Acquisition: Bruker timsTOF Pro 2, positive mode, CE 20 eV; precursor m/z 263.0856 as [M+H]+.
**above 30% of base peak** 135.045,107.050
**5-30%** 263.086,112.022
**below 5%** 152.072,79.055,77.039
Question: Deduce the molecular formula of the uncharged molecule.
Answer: C13H14N2O2S
Question: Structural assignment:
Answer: CC(NC(=O)c1ccoc1C1CC1)c1nccs1
